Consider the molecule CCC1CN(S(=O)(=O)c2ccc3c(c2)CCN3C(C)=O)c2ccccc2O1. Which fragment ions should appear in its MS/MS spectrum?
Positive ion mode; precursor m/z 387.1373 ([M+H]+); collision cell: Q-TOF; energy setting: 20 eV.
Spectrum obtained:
strong (>30%): 162.0920 163.0994
medium (5-30%): 224.0386 387.1384
weak (<5%): 120.0449 134.0606 145.0654 161.0840
